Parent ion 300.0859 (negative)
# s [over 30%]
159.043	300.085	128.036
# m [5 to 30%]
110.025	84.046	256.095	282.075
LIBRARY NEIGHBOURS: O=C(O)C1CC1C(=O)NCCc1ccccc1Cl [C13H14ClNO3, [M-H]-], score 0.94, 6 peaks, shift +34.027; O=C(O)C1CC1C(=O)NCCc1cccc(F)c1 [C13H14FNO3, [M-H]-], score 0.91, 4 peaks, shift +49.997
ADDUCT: [M-H]-
CANDIDATE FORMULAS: C14H14F3NO3 (+2.0 ppm), C17H13F2NO2 (+5.8 ppm), C7H17F2N7S2 (-7.7 ppm), C9H17F2N3O4S (+7.9 ppm), C14H20ClNO2S (+9.5 ppm); 44 CHNOPSFCl formulas within 10 ppm
FORMULA: C14H14F3NO3
GROUPS: carboxylic acid, amide, benzene ring, trifluoromethyl
SMILES: O=C(O)C1CC1C(=O)NCCc1ccc(C(F)(F)F)cc1
INSTRUMENT: Bruker timsTOF Pro 2
COLLISION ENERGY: stepped 20/40/60 eV
CCS: 166.1
